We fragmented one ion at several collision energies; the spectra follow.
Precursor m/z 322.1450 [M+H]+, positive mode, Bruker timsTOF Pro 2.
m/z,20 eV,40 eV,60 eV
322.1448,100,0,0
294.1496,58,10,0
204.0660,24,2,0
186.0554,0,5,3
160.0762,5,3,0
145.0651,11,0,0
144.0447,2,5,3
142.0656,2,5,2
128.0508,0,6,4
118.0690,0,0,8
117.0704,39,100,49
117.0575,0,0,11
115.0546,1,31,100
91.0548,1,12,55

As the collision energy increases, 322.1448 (C20H20NO3+) gives way to 115.0546 (C9H7+) as the dominant ion.
Question: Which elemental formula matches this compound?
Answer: C20H19NO3
Question: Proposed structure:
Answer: COC(=O)c1ccc2c(c1)CCN2C(=O)C1(c2ccccc2)CC1
